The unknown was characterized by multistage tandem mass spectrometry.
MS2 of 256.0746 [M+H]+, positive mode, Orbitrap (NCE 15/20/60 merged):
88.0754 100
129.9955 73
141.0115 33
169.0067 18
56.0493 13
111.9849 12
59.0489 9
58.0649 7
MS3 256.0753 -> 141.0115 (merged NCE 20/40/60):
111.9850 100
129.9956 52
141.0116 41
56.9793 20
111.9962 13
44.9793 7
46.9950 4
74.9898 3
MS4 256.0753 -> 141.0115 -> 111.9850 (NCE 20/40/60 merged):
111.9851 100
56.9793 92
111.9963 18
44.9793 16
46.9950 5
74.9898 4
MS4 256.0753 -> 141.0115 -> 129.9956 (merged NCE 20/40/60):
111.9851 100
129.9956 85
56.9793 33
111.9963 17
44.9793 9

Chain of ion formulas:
C10H14N3O3S+ -(C5H9NO2)-> C5H5N2OS+ -(CH3N)-> C4H2NOS+
Question: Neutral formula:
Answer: C10H13N3O3S
Question: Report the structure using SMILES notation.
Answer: COCCN1CN(C(=O)c2cscn2)CC1=O
